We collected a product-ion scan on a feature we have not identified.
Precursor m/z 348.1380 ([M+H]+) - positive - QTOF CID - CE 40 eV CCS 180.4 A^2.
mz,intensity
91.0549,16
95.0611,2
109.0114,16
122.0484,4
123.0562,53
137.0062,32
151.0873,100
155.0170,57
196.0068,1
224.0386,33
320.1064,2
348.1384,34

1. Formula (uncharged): C17H21N3O3S
2. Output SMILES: CCn1nc(C)c(C(=O)N2CCS(=O)(=O)c3ccccc3C2)c1C
